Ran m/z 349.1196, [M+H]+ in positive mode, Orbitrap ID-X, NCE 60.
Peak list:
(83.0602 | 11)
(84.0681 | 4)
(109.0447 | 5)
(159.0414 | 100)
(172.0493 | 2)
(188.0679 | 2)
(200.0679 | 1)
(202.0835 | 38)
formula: C15H19F3N2O2S
fragments: 202.0835 C10H11F3N+, 159.0414 C8H6F3+, 109.0447 C7H6F+, 84.0681 C4H8N2+, 83.0602 C4H7N2+
groups: tertiary amine, sulfonamide, benzene ring, piperazine, trifluoromethyl
smiles: O=S(=O)(C1CC1)N1CCN(Cc2cccc(C(F)(F)F)c2)CC1
